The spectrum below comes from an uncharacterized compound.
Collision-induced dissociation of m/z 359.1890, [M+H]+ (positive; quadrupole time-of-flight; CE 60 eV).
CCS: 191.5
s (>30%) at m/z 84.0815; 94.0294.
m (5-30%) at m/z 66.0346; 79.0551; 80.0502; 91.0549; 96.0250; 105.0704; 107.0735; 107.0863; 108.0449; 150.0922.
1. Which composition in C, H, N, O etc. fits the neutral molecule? C19H23FN4O2
2. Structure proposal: c1c(C(=O)N2CCN(c3ccc(F)cn3)CC2)cc(CC(C)C)nc1O
